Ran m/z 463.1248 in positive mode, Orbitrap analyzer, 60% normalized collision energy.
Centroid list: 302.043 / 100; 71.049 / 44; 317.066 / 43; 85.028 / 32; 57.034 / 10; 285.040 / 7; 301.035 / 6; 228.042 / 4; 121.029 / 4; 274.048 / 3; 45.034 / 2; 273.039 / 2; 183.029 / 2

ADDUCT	[M+H]+
NEUTRAL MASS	462.1162
FORMULA	C22H22O11
CLASS	Phenylpropanoids and polyketides > Flavonoids > Flavonoid glycosides
SMILES	COc1cc(O)c2c(=O)c(OC3OC(C)C(O)C(O)C3O)c(-c3ccc(O)cc3)oc2c1O
